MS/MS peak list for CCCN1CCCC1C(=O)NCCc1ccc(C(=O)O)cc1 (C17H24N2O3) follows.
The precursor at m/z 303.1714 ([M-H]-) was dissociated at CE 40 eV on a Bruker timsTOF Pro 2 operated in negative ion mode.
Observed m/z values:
91.056; I=100
155.118; I=7
135.043; I=6
113.070; I=6
217.133; I=3
